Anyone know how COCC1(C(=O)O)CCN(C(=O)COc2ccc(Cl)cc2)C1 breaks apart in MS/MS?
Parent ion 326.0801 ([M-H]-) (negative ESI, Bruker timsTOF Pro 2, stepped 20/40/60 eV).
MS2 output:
126.9957: 100.0 <C6H4ClO->, 138.9959: 18.8 <C7H4ClO->, 166.9908: 13.0 <C8H4ClO2->, 184.0170: 15.6 <C8H7ClNO2->, 192.0586: 13.8 <C11H11ClN->, 224.0849: 8.8 <C12H15ClNO->, 250.0644: 11.8 <C13H13ClNO2->, 326.0797: 57.9 <C15H17ClNO5->
